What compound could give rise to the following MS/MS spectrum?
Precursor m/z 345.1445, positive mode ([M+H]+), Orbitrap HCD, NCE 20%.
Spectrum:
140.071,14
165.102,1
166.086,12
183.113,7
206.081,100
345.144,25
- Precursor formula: C18H21N2O5+
- Seeing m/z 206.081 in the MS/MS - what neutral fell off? C7H9NO2
- Neutral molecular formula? C18H20N2O5
- Can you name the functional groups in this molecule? amide, methoxy, benzene ring, pyridine
- Proposed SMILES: O=C(Cc1ccc2c(c1)OCO2)NCCn1c(C)cc(OC)cc1=O
- Which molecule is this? 2-(benzo[d][1,3]dioxol-5-yl)-N-(2-(4-methoxy-6-methyl-2-oxopyridin-1(2H)-yl)ethyl)acetamide
